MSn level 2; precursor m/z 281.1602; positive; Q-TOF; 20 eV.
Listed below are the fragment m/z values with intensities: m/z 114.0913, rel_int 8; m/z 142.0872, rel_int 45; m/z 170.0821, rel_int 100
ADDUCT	[M+H]+
FORMULA	C13H20N4O3
SMILES	CN(C(=O)CN1CCCCC(O)C1=O)c1ccn(C)n1
